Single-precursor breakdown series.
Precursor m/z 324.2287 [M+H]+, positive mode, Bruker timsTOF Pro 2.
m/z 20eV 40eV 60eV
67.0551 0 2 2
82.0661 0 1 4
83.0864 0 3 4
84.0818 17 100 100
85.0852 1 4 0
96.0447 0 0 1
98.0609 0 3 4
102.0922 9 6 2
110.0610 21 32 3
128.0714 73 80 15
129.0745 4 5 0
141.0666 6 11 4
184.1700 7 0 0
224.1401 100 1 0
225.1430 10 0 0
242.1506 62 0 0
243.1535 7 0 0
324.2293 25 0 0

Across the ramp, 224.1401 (C11H18N3O2+) is the base peak at the low end and 84.0818 (C5H10N+) at the high end.
1. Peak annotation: 242.1506 C11H20N3O3+, 224.1401 C11H18N3O2+, 141.0666 C6H9N2O2+, 128.0714 C6H10NO2+, 110.0610 C6H8NO+, 84.0818 C5H10N+
2. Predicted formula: C17H29N3O3
3. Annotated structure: O=C1CC(CNC(=O)N2CCC(OC3CCCCC3)CC2)CN1
